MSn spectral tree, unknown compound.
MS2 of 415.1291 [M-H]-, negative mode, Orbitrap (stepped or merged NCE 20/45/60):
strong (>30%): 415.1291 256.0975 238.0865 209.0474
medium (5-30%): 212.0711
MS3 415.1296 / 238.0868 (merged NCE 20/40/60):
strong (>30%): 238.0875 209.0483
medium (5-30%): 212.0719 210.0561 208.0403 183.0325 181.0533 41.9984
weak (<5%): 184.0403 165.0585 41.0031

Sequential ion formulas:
C24H19N2O5-, minus C9H7NO3 gives C15H12NO2-
FORMULA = C24H20N2O5
SMILES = CCN1C(=O)c2ccccc2Oc2ccc(C(=O)NCc3ccc4c(c3)OCO4)cc21
NAME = N-(1,3-BENZODIOXOL-5-YLMETHYL)-10-ETHYL-11-OXO-10,11-DIHYDRODIBENZO[B,F][1,4]OXAZEPINE-8-CARBOXAMIDE
